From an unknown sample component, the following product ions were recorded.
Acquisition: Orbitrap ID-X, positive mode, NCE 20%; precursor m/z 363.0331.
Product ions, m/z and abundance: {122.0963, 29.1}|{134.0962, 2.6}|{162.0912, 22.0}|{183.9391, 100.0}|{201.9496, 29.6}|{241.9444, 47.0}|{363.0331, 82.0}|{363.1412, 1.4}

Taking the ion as [M+H]+, the neutral mass is 363.0331 - 1.0073 = 362.0258 Da.
Allowing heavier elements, C16H15BrN2O3 fits at -2.2 ppm (RDBE 10).
Top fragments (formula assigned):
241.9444 C8H5BrNO3+, loss of C8H11N
201.9496 C6H5BrNO2+, loss of C10H11NO
183.9391 C6H3BrNO+, loss of C10H13NO2
162.0912 C10H12NO+, loss of C6H4BrNO2
122.0963 C8H12N+, loss of C8H4BrNO3
Bond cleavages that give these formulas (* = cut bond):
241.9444 *C(=O)COC(=O)c1cncc(Br)c1
201.9496 *OC(=O)c1cncc(Br)c1
183.9391 *C(=O)c1cncc(Br)c1
162.0912 *CC(=O)N(C)c1cccc(C)c1
Result: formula C16H15BrN2O3, SMILES Cc1cccc(N(C)C(=O)COC(=O)c2cncc(Br)c2)c1
